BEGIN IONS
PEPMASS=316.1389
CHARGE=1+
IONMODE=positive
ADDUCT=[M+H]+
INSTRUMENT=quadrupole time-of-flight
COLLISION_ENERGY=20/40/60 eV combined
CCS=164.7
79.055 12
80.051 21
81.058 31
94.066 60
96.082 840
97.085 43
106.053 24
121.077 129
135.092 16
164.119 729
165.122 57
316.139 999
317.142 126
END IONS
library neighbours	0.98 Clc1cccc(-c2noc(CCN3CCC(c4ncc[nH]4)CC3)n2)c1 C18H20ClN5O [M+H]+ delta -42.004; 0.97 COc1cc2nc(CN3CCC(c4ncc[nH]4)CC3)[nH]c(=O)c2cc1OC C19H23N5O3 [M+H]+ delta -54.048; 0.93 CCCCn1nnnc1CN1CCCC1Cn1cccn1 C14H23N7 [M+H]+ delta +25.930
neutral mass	315.1307
candidate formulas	C14H21NO7 (-0.6 ppm), C13H16F3N5O (+2.9 ppm), C15H22FNO3S (+3.7 ppm); 35 CHNOPSFCl formulas within 10 ppm
formula	C13H16F3N5O
rdbe	7
smiles	FC(F)(F)Cc1noc(CN2CCC(c3ncc[nH]3)CC2)n1
name	4-(1H-imidazol-2-yl)-1-{[3-(2,2,2-trifluoroethyl)-1,2,4-oxadiazol-5-yl]methyl}piperidine
